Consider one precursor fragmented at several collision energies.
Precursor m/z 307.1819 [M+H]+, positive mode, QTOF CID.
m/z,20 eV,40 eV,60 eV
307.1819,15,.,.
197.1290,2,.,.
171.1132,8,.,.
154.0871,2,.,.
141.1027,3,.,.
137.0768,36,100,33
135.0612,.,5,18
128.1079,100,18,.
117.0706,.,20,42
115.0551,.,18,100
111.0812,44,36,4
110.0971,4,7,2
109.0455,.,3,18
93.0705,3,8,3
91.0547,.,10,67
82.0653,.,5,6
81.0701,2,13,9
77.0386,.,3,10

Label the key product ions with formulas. 137.0768 C9H10F+; 135.0612 C9H8F+; 128.1079 C7H14NO+; 111.0812 C7H11O+; 109.0455 C7H6F+; 91.0547 C7H7+; 81.0701 C6H9+; 77.0386 C6H5+. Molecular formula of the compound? C17H23FN2O2. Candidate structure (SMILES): C(=O)(NC(C)c1ccc(F)cc1C)NC1CC12CCOCC2.
